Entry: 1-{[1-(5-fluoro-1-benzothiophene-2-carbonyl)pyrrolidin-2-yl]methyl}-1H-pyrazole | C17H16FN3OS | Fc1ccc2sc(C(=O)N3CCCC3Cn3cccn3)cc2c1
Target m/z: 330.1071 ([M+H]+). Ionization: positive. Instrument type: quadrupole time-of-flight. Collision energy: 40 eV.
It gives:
strong (>30%): 178.997 262.070
weak (<5%): 151.002
CCS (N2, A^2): 176.1
